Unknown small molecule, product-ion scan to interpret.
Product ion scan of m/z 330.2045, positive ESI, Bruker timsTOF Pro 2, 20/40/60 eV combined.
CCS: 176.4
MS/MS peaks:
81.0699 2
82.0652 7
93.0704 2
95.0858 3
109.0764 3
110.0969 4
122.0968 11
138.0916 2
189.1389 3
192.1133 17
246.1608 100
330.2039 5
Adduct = [M+H]+
Neutral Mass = 329.1964
Formula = C16H23N7O
Groups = tertiary amine; pyrrolidine
Smiles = Cn1nnnc1CN1CC2CCCC2(c2nc(CC3CC3)no2)C1
